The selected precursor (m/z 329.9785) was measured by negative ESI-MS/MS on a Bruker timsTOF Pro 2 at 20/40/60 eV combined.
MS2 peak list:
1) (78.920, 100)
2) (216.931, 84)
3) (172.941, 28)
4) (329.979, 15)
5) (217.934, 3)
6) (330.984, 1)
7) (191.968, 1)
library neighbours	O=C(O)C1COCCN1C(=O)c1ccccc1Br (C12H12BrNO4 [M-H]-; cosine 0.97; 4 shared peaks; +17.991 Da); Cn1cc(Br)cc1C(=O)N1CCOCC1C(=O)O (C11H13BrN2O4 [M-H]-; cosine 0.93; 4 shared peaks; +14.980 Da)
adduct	[M-H]-
neutral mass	330.9855
formula	C12H11BrFNO4
fragments	172.941 C6H3BrF-; 78.920 Br-
diagnostic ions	78.920 = bromide
name	4-(2-bromo-5-fluorobenzoyl)morpholine-3-carboxylic acid
smiles	O=C(O)C1COCCN1C(=O)c1cc(F)ccc1Br
